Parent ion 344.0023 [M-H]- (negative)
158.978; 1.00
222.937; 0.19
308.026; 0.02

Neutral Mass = 345.0106
Candidate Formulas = C13H13Cl2N3O2S (-2.8 ppm), C10H16ClNO6S2 (-3.4 ppm), C11H12Cl2F3N3S (+4.3 ppm), C9H5F6N5OS (-6.7 ppm); 116 CHNOPSFCl formulas within 10 ppm
Formula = C13H13Cl2N3O2S
Fragments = 158.978 C7H5Cl2-
Smiles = c1(Cl)cccc(Cl)c1CS(=O)(=O)Cc1nc(C2CC2)n[nH]1
Instrument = Bruker timsTOF Pro 2
Collision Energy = 20 eV
Ccs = 174.4
